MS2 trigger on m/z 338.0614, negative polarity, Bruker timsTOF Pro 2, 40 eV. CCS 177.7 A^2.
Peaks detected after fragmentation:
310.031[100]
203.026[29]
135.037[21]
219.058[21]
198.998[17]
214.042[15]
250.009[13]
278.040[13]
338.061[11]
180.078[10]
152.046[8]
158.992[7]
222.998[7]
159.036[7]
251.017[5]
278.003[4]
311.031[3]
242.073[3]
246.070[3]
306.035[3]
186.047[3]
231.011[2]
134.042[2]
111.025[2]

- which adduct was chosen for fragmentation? [M-H]-
- Candidate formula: C14H14FN3O4S
- Molecular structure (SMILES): c1(C(=O)OC)c(NS(=O)(=O)c2cccc(F)c2)nc2n1CCC2
